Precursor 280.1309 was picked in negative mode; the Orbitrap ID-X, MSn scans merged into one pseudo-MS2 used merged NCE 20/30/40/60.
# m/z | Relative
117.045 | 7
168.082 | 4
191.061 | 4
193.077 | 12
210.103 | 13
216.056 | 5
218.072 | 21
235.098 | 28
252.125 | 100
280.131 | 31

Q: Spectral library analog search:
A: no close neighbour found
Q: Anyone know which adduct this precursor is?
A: [M-H]-
Q: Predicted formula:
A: C14H15N7
Q: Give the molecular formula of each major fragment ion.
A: 252.125 C14H14N5-, 235.098 C14H11N4-, 117.045 C7H5N2-
Q: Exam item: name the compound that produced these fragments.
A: Diminazene
Q: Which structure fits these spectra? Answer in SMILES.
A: c1(NN=Nc2ccc(C(=N)N)cc2)ccc(C(=N)N)cc1
